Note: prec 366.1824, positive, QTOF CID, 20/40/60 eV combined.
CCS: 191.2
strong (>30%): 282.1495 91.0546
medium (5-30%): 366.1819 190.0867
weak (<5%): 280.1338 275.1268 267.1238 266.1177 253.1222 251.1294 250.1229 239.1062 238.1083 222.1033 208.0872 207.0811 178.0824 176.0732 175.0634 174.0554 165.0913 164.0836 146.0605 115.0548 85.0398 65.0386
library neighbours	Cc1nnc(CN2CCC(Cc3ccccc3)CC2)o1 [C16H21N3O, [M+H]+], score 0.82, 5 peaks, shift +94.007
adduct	[M+H]+
candidate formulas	C21H23N3O3 (+3.2 ppm), C18H27N3O3S (-6.0 ppm), C11H27N9OS2 (-7.9 ppm), C13H22F3N7O2 (-9.8 ppm); 54 CHNOPSFCl formulas within 10 ppm
formula	C21H23N3O3
fragments	282.1495 C18H20NO2+, 190.0867 C11H12NO2+, 175.0634 C10H9NO2+, 91.0546 C7H7+
name	6,7-dimethoxy-2-[(5-methyl-1,3,4-oxadiazol-2-yl)methyl]-1-phenyl-1,2,3,4-tetrahydroisoquinoline
smiles	COc1cc2c(cc1OC)C(c1ccccc1)N(Cc1nnc(C)o1)CC2
